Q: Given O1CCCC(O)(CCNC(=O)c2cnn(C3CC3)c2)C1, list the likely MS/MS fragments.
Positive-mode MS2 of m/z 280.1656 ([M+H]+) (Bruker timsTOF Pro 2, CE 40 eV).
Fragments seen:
+++ (over 30%)	135.0559
++ (5 to 30%)	82.0659 / 95.0248
+ (up to 5%)	110.0969
